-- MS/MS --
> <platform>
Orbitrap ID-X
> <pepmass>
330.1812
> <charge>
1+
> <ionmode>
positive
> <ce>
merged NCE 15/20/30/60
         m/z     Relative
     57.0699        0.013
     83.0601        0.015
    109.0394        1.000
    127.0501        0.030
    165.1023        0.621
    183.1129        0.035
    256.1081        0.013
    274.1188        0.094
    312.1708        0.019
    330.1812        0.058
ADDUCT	[M+H]+
PRECURSOR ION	C18H24N3O3+
NEUTRAL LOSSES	C4H8 (butene) to 274.1188
FORMULA	C18H23N3O3
RDBE	9
SMILES	Cc1c(C(=O)NCC(C(=O)O)c2ccccc2)cnn1C(C)(C)C
NAME	3-[(1-tert-butyl-5-methyl-1H-pyrazol-4-yl)formamido]-2-phenylpropanoic acid
